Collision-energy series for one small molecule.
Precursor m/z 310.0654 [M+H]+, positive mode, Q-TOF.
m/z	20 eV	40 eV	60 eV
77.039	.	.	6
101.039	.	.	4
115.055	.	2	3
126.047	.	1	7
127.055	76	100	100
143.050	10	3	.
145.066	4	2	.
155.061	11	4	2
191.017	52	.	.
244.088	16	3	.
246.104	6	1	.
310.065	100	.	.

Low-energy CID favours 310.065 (C16H12N3O2S+), whereas high-energy CID favours 127.055 (C10H7+).
Annotated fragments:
191.017 C10H7O2S+; 127.055 C10H7+
Write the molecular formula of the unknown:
C16H11N3O2S
Structure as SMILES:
c1(C#N)cccnc1NS(=O)(=O)c1cccc2ccccc12
